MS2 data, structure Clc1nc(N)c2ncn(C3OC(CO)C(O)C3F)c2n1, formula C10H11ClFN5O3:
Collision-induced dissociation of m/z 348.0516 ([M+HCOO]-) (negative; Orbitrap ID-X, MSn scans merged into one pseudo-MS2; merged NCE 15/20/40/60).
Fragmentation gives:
(44.9978,100)
(66.0095,16)
(90.0095,5)
(117.0205,5) (C5HN4-)
(131.0234,6) (C5HN5-)
(132.0312,60) (C5H2N5-)
(168.0077,24) (C5H3ClN5-)
(188.0571,10) (C8H6N5O-)
(198.0415,9) (C9H4N5O-)
(224.0336,22)
(228.0519,11) (C10H6N5O2-)
(246.0623,4) (C10H8N5O3-)
(282.0387,9) (C10H9ClN5O3-)
(302.0448,95) (C10H10ClFN5O3-)
(348.0504,14)
